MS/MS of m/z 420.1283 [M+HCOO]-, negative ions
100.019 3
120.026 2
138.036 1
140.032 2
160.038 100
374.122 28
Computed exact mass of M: 375.1307
Formulas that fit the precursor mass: C18H16F3N5O (-1.6 ppm), C12H24ClF2N5O2S (-1.7 ppm), C13H19F2N7O2S (+3.2 ppm); 47 CHNOPSFCl formulas within 5 ppm
Provide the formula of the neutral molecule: C18H16F3N5O
Which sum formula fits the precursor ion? C19H17F3N5O3-
What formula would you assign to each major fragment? 374.122 C18H15F3N5O-, 160.038 C7H5F3N-
Number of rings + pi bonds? 12
Can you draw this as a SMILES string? Cn1nc(-c2cccnc2)cc1CNC(=O)Nc1ccc(C(F)(F)F)cc1
MS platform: Orbitrap ID-X, MSn scans merged into one pseudo-MS2
Collision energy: stepped or merged NCE 15/20/40/60
